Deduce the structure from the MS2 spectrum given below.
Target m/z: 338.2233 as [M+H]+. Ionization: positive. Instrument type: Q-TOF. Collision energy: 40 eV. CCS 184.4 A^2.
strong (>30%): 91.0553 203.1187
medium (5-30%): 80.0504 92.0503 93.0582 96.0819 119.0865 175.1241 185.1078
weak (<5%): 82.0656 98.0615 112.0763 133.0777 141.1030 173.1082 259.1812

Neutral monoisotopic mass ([M+H]+): 338.2233 - 1.0073 = 337.2160 Da
Formula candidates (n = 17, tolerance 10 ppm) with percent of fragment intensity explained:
C18H28FN3O2 -1.6 ppm, 97%
C21H27N3O +1.8 ppm, 98%
C18H31N3OS -8.2 ppm, 96%
Coverage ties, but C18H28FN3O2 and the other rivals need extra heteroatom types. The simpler C21H27N3O is right (+1.8 ppm; RDBE 10).
Annotated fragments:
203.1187 C12H15N2O+, loss of C9H13N
185.1078 C12H13N2+, loss of C9H15NO
175.1241 C11H15N2+, loss of C10H13NO
119.0865 C9H11+, loss of C12H17N3O
93.0582 C6H7N+, loss of C15H21N2O
92.0503 C6H6N+, loss of C15H22N2O
91.0553 C7H7+, loss of C14H21N3O; benzyl/tropylium
So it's CCC(NC(=O)C1CCN(Cc2ccncc2)CC1)c1ccccc1, which fits C21H27N3O.
